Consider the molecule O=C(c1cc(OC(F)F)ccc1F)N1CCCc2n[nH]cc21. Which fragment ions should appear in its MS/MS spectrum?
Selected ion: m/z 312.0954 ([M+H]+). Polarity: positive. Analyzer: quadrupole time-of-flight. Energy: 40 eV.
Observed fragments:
tall [>30%]:
189.016
medium [5-30%]:
139.020
short [<5%]:
113.020
CCS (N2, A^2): 173.9
